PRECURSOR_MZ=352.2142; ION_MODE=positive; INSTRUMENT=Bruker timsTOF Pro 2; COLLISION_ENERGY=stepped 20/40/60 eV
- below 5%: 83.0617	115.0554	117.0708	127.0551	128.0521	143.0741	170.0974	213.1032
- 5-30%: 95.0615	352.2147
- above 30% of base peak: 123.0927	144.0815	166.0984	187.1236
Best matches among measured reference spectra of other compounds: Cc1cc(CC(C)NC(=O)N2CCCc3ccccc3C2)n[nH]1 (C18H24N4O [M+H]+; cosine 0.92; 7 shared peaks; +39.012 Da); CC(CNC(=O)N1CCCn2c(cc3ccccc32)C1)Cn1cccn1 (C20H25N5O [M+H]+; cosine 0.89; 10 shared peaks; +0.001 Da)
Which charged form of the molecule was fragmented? [M+H]+
Write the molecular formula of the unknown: C20H25N5O
Propose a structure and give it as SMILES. C1CCN(C(=O)NC(C)Cc2cc(C)[nH]n2)Cc2cc3ccccc3n21
